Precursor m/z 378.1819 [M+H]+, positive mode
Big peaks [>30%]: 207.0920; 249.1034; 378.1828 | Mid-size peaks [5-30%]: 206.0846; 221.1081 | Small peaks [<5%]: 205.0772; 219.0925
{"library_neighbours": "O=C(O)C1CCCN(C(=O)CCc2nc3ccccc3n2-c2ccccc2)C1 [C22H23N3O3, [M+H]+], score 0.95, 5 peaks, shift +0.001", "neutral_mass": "377.1739", "formula": "C22H23N3O3", "smiles": "c1ccc(-n2c(CCC(=O)N3CCC(C)(C(=O)O)C3)nc3ccccc32)cc1", "name": "3-methyl-1-[3-(1-phenyl-1H-1,3-benzodiazol-2-yl)propanoyl]pyrrolidine-3-carboxylic acid", "instrument": "Bruker timsTOF Pro 2", "collision_energy": "20/40/60 eV combined", "ccs": "194.9"}
